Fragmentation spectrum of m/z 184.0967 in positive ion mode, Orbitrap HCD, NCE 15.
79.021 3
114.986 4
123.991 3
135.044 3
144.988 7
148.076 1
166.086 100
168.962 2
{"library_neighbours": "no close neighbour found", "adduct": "[M+H]+", "neutral_mass": "183.0895", "candidate_formulas": "C7H15F2NS (+0.5 ppm), C9H13NO3 (-0.7 ppm), C4H14ClN5O (+4.0 ppm)", "formula": "C9H13NO3", "fragments": "166.086 C9H12NO2+", "np_class": "Alkaloids; Tyrosine alkaloids", "groups": "phenol; alcohol; secondary amine; benzene ring", "name": "DL-Adrenaline", "smiles": "CNCC(O)c1ccc(O)c(O)c1"}
